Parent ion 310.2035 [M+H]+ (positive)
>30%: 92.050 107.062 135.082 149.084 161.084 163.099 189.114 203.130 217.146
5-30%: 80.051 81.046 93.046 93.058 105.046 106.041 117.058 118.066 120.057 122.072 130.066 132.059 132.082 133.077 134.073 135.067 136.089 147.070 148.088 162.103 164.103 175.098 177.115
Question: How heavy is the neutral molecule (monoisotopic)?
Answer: 309.1953
Question: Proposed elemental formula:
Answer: C18H23N5
Question: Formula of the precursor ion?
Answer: C18H24N5+
Question: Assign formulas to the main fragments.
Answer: 217.146 C12H17N4+, 203.130 C11H15N4+, 189.114 C10H13N4+, 163.099 C8H11N4+, 161.084 C8H9N4+, 149.084 C7H9N4+, 135.082 C7H9N3+, 92.050 C6H6N+
Question: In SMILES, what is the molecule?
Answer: c1cncc(CC2CCN(c3cc(NC4CC4)ncn3)CC2)c1
Question: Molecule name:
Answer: N-cyclopropyl-6-{4-[(pyridin-3-yl)methyl]piperidin-1-yl}pyrimidin-4-amine
Question: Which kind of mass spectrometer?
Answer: Bruker timsTOF Pro 2
Question: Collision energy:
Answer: 60 eV
Question: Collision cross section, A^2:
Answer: 183.9
